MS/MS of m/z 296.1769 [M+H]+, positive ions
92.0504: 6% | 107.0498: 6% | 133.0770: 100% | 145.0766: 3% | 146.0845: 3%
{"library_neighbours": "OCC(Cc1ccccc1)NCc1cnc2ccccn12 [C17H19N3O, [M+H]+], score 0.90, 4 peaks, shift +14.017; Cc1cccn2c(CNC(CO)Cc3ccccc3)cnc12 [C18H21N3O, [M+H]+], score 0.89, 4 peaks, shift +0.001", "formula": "C18H21N3O", "fragments": "146.0845 C9H10N2+; 133.0770 C8H9N2+; 107.0498 C7H7O+", "smiles": "Cc1ccc2ncc(CNC(C)Cc3cccc(O)c3)n2c1", "name": "3-{2-[({6-methylimidazo[1,2-a]pyridin-3-yl}methyl)amino]propyl}phenol", "instrument": "Bruker timsTOF Pro 2", "collision_energy": "40 eV", "ccs": "165.7"}
